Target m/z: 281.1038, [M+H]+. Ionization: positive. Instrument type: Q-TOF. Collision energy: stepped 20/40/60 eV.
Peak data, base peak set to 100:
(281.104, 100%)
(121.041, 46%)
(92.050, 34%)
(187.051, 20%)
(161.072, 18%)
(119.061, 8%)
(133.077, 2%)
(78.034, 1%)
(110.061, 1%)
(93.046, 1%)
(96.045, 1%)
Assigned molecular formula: C15H12N4O2
SMILES: Cc1cccn2c(=O)c(C(=O)Nc3cccnc3)cnc12
